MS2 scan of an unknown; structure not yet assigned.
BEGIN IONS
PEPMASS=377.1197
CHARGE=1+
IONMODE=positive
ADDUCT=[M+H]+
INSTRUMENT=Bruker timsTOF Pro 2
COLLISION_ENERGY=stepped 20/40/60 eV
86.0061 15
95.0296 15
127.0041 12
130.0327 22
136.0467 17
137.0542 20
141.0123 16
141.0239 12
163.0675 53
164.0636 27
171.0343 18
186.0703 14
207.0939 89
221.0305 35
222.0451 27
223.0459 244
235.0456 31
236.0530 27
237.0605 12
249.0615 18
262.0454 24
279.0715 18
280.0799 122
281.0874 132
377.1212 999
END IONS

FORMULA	C16H17FN6O2S
SMILES	Cc1nc(CSc2nnc(N3CCOCC3)n2-c2cccc(F)c2)no1
